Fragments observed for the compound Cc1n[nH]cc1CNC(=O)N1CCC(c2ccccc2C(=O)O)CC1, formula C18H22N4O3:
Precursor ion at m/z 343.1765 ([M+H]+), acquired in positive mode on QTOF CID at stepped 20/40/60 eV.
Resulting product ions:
83.061:88[C4H7N2+] 91.055:6[C7H7+] 95.061:31[C5H7N2+] 115.055:7[C9H7+] 117.070:17[C9H9+] 127.055:6[C10H7+] 128.063:34[C10H8+] 141.070:5[C11H9+] 143.086:39[C11H11+] 145.102:14[C11H13+] 153.070:6[C12H9+] 157.065:5[C11H9O+] 159.081:8[C11H11O+] 171.081:30[C12H11O+] 188.107:18[C12H14NO+] 189.096:7 206.118:12[C12H16NO2+] 214.087:9[C13H12NO2+] 232.098:100[C13H14NO3+] 261.124:15[C14H17N2O3+]
